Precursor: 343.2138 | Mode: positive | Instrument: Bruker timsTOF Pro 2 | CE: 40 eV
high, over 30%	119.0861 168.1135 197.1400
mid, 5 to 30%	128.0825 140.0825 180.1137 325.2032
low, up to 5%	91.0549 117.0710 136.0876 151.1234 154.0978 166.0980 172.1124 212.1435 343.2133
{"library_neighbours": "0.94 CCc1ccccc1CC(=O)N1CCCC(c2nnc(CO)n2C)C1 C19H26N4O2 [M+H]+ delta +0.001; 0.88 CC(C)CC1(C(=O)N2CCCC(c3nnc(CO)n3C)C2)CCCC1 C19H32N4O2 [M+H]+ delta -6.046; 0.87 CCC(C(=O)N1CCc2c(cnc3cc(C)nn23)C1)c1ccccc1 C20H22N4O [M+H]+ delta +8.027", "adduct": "[M+H]+", "neutral_mass": "342.2056", "candidate_formulas": "C11H28ClFN8O (+1.9 ppm), C19H26N4O2 (+2.8 ppm), C16H27F5N2 (-8.5 ppm); 33 CHNOPSFCl formulas within 10 ppm", "formula": "C19H26N4O2", "precursor_ion": "C19H27N4O2+", "fragments": "197.1400 C9H17N4O+; 180.1137 C9H14N3O+; 168.1135 C8H14N3O+; 140.0825 C6H10N3O+; 119.0861 C9H11+", "smiles": "c1(C2CCCN(C(=O)Cc3cc(C)ccc3C)C2)nnc(CO)n1C", "name": "2-(2,5-dimethylphenyl)-1-{3-[5-(hydroxymethyl)-4-methyl-4H-1,2,4-triazol-3-yl]piperidin-1-yl}ethan-1-one"}
